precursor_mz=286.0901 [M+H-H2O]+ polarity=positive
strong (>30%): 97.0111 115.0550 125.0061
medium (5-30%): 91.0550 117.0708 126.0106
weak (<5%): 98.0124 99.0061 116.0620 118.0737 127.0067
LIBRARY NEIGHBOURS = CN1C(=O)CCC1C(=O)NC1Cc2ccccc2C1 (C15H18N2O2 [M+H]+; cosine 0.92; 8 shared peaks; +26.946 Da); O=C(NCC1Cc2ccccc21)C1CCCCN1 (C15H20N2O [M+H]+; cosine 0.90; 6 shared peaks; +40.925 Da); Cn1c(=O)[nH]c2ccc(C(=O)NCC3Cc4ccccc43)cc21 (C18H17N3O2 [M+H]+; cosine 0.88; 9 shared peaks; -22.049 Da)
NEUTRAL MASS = 303.0929
FORMULA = C16H17NO3S
FRAGMENTS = 125.0061 C6H5OS+, 117.0708 C9H9+, 115.0550 C9H7+, 97.0111 C5H5S+, 91.0550 C7H7+
DIAGNOSTIC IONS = 91.0550 = benzyl/tropylium
RDBE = 9
SMILES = Cc1ccsc1C(=O)NCC(Cc1ccccc1)C(=O)O
INSTRUMENT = Bruker timsTOF Pro 2
COLLISION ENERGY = 60 eV
CCS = 159.3
